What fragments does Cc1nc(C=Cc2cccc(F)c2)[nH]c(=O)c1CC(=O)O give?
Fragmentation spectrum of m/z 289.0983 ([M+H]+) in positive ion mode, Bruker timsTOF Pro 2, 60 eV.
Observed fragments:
68.0499:42
74.0166:66
75.0232:202 = C6H3+
77.0391:107 = C6H5+
95.0304:59 = C6H4F+
96.0446:373
101.0386:1000 = C8H5+
121.0452:584 = C8H6F+
122.0405:84
128.0498:592
129.0453:63
148.0560:623
185.0633:53
215.0967:78 = C13H12FN2+
CCS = 170.9
